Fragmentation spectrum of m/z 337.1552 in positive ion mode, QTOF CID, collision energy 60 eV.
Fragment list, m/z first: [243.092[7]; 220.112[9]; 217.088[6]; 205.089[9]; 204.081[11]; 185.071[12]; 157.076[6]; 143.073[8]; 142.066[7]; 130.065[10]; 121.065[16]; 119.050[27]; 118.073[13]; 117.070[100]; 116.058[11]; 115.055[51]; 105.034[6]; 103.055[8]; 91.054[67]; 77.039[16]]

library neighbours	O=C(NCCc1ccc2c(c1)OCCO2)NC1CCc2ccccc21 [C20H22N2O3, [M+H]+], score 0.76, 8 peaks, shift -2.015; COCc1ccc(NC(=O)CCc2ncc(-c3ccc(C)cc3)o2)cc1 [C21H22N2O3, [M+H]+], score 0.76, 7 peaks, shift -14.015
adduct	[M+H]+
formula	C20H20N2O3
precursor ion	C20H21N2O3+
fragments	185.071 C11H9N2O+; 121.065 C8H9O+; 119.050 C8H7O+; 91.054 C7H7+; 77.039 C6H5+
diagnostic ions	91.054 = benzyl/tropylium; 77.039 = phenyl
groups	amide; methoxy; benzene ring
smiles	COC(C(=O)NCc1ncc(-c2ccc(C)cc2)o1)c1ccccc1
